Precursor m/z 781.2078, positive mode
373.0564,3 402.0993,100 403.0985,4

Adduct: [2M+Na]+
Formula: C18H21NO6S
Instrument: Bruker timsTOF Pro 2
Collision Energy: 60 eV
Ccs: 267.1
